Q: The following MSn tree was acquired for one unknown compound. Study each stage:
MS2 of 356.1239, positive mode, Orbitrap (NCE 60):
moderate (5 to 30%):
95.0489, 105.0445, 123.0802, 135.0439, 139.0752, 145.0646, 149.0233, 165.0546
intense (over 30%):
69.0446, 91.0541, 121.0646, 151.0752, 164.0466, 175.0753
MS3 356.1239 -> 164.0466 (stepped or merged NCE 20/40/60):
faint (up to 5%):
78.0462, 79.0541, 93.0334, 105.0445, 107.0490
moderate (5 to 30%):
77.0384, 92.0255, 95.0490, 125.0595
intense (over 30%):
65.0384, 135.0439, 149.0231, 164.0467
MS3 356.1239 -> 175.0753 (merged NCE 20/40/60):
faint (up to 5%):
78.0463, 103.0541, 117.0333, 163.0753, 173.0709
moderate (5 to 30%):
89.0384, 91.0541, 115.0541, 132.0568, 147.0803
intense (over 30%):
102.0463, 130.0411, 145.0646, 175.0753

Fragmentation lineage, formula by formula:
C18H18N3O5+ -(C9H10N3O2)-> C9H8O3+
ADDUCT: [M+H]+
FORMULA: C18H17N3O5
SMILES: COc1ccc(OC)c(C(=O)Cn2cccc(-c3nc(C)no3)c2=O)c1
